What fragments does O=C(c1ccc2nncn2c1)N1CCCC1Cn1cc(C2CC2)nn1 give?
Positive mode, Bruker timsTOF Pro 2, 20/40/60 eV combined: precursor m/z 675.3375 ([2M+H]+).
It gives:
strong (>30%): 229.109 338.173
weak (<5%): 282.132 310.167
